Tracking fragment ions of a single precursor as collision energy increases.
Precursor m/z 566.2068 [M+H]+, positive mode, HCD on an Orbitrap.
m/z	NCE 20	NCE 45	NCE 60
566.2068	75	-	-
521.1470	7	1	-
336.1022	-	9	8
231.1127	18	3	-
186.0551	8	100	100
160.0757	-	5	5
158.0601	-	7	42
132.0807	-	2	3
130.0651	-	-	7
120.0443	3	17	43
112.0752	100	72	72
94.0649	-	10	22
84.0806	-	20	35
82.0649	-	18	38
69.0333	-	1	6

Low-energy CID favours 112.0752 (C6H10NO+), whereas high-energy CID favours 186.0551 (C11H8NO2+).
- Peak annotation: 231.1127 C13H15N2O2+, 186.0551 C11H8NO2+, 158.0601 C10H8NO+, 120.0443 C7H6NO+, 112.0752 C6H10NO+, 94.0649 C6H8N+, 84.0806 C5H10N+, 82.0649 C5H8N+
- State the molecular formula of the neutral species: C31H28ClN7O2
- Best-matching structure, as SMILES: CN(C)CC=CC(=O)Nc1ccc(C(=O)Nc2cccc(Nc3ncc(Cl)c(-c4c[nH]c5ccccc45)n3)c2)cc1
- Which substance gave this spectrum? THZ1
